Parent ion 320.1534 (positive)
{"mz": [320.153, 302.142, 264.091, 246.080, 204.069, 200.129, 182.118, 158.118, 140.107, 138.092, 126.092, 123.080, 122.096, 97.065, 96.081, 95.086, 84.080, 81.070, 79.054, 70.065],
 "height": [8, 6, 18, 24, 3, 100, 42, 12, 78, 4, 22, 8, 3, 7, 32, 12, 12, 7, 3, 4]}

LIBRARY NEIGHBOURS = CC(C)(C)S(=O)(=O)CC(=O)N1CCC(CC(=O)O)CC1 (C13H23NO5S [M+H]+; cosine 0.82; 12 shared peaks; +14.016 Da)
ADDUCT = [M+H]+
NEUTRAL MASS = 319.1453
CANDIDATE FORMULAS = C10H21F4N5S (+2.3 ppm), C14H25NO5S (+2.4 ppm), C10H24F2N3O4P (-3.5 ppm), C14H22FNO6 (+9.4 ppm); 33 CHNOPSFCl formulas within 10 ppm
FORMULA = C14H25NO5S
NEUTRAL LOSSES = C4H8 (butene) to 264.091
RDBE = 3
GROUPS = carboxylic acid, amide, sulfone, piperidine
SMILES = CC(C)(C)S(=O)(=O)CC(=O)N1CCCC(CCC(=O)O)C1
INSTRUMENT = Bruker timsTOF Pro 2
COLLISION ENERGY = 20/40/60 eV combined
CCS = 169.0
